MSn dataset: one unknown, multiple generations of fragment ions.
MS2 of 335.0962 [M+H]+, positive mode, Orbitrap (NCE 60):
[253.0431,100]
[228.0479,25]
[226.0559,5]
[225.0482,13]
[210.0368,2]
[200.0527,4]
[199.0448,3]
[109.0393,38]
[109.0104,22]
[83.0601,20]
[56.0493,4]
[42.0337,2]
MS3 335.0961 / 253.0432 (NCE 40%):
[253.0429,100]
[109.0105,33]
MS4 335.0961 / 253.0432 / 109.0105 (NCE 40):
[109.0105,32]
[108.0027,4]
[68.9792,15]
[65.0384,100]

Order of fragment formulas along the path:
C18H15N4OS+, minus C4H6N2 gives C14H9N2OS+
formula: C18H14N4OS
smiles: N(C(=O)c1ccnn1C)c1ccc(-c2nc3ccccc3s2)cc1
